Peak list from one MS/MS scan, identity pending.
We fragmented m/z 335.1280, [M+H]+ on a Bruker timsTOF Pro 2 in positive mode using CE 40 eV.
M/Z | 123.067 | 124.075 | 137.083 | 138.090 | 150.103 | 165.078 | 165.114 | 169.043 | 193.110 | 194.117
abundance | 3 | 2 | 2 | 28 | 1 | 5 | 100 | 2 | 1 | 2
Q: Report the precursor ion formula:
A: C16H20ClN4O2+
Q: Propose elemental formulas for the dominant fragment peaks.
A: 165.114 C8H13N4+; 165.078 C7H9N4O+; 123.067 C5H7N4+
Q: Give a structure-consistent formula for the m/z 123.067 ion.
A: C5H7N4+
Q: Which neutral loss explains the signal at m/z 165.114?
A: C8H7ClO2
Q: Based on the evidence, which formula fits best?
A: C16H19ClN4O2
Q: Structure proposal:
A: Cc1ccc(Cl)c(OC(C)C(=O)Nc2nnc3n2CCCC3)c1
